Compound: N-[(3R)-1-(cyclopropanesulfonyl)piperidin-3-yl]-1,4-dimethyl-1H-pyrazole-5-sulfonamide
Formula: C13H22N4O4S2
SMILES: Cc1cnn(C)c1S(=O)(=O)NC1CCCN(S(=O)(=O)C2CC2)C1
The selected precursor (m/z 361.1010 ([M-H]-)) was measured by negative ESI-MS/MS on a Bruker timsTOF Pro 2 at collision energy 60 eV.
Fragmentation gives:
{"peak_list": [[63.962, 147, "O2S-"], [77.965, 531, "NO2S-"], [79.981, 253, "H2NO2S-"], [95.061, 316, "C5H7N2-"], [105.001, 530, "C3H5O2S-"], [120.013, 132, "C3H6NO2S-"], [159.023, 217, "C5H7N2O2S-"], [174.034, 999, "C5H8N3O2S-"]]}
